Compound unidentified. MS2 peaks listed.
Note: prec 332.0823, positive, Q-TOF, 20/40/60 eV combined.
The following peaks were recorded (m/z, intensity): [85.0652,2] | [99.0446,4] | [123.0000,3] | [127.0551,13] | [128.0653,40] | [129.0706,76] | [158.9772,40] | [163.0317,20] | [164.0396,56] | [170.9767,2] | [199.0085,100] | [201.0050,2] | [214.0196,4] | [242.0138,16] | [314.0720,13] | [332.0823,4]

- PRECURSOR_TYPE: [M+H]+
- Give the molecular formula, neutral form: C15H19Cl2NO3
- Best-matching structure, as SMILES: CC(C)(O)C(O)C(=O)NCC1CC1c1ccc(Cl)cc1Cl
